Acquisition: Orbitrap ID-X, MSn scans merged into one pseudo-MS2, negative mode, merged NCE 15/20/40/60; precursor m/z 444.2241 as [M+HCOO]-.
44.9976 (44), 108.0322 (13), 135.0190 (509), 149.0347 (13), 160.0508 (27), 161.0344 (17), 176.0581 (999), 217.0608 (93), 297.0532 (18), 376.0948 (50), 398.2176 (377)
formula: C21H29N5O3
fragments: 398.2176 C21H28N5O3-; 217.0608 C11H9N2O3-; 135.0190 C6H3N2O2-
smiles: C(CCN(C)C(=O)COc1ccc(NC(=O)C2CC2)cn1)c1c(C)nn(C)c1C
name: N-[6-({METHYL[3-(1,3,5-TRIMETHYL-1H-PYRAZOL-4-YL)PROPYL]CARBAMOYL}METHOXY)PYRIDIN-3-YL]CYCLOPROPANECARBOXAMIDE
